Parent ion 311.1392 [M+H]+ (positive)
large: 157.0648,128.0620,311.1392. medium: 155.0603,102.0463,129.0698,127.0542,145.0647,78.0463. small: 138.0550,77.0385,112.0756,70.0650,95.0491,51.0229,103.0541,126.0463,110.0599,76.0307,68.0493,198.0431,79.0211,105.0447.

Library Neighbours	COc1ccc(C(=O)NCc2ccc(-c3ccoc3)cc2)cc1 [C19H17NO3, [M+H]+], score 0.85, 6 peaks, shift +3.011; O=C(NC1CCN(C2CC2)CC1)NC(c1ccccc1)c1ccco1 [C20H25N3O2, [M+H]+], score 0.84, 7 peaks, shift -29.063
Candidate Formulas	C18H18N2O3 (+0.6 ppm), C10H19F5N2O3 (+1.1 ppm), C13H21F3N2OS (-2.4 ppm), C13H19ClN6O (+3.3 ppm); 21 CHNOPSFCl formulas within 5 ppm
Formula	C18H18N2O3
Smiles	c1cc(CNC(=O)Cc2c(C)noc2C)ccc1-c1ccoc1
Instrument	Orbitrap ID-X, MSn scans merged into one pseudo-MS2
Collision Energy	stepped or merged NCE 20/30/40/60
